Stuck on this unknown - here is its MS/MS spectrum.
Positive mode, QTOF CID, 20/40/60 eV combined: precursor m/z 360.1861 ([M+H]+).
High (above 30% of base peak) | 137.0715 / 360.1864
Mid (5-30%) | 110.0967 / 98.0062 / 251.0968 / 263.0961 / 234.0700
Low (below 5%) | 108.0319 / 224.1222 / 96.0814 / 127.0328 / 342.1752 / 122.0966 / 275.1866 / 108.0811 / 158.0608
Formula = C18H25N5OS
Smiles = CCCc1cc(C(=O)N(Cc2nccs2)C2CC23CCNCC3)[nH]n1
